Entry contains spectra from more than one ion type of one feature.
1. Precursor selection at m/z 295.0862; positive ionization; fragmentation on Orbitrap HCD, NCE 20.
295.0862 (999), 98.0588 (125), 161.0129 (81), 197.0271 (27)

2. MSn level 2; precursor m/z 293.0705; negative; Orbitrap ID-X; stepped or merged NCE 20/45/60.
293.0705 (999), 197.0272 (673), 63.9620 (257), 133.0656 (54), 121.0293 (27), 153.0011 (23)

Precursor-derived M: 294.0789 from 295.0862 as [M+H]+; 294.0778 from 293.0705 as [M-H]-.
FORMULA	C12H14N4O3S
FRAGMENTS	from the [M-H]- precursor, 197.0272 C9H9O3S-, 133.0656 C9H9O-, 63.9620 O2S-
SMILES	Cn1nncc1NS(=O)(=O)c1ccc2c(c1)CCCO2
